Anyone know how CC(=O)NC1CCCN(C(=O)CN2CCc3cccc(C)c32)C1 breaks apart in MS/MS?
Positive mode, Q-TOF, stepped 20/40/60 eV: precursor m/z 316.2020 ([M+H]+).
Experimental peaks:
{(91.055, 2%) = C7H7+,(117.064, 2%),(130.066, 8%) = C9H8N+,(131.073, 12%) = C9H9N+,(133.089, 2%) = C9H11N+,(146.097, 100%) = C10H12N+,(316.203, 20%) = C18H26N3O2+}
